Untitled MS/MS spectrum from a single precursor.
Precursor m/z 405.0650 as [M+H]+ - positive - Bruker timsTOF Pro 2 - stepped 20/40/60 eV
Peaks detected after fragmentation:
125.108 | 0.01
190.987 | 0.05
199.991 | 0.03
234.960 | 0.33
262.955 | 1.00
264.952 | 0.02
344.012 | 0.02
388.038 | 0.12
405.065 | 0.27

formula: C17H16ClF3N2O2S
smiles: NC(=O)CC1CCN(C(=O)c2sc3cc(C(F)(F)F)ccc3c2Cl)CC1
